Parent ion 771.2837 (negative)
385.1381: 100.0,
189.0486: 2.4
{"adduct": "[2M-H]-", "formula": "C18H21F3N2O4", "smiles": "Cc1cccc(CC(CNC(=O)C2CC(=O)N(CC(F)(F)F)C2)C(=O)O)c1", "instrument": "Bruker timsTOF Pro 2", "collision_energy": "40 eV", "ccs": "268.6"}
